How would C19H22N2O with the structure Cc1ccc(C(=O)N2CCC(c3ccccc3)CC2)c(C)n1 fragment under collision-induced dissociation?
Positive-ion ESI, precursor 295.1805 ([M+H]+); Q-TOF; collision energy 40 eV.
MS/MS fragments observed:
              n             m/z intensidade [%]      atribuição
              1        134.0608             100         C8H8NO+
              2        106.0658              74          C7H8N+
              3        136.0765              36        C8H10NO+
              4        162.1287              11        C11H16N+
              5        295.1814               7      C19H23N2O+
              6         79.0546               6           C6H7+
              7        108.0815               6         C7H10N+
              8         77.0395               4           C6H5+
